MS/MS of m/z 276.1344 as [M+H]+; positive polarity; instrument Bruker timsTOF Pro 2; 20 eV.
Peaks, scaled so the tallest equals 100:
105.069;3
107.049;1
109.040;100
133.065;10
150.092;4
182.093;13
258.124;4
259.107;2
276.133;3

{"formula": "C14H17N3O3", "smiles": "Cn1cc(C(=O)NCC(O)COc2ccccc2)cn1", "name": "N-(2-hydroxy-3-phenoxypropyl)-1-methyl-1H-pyrazole-4-carboxamide"}
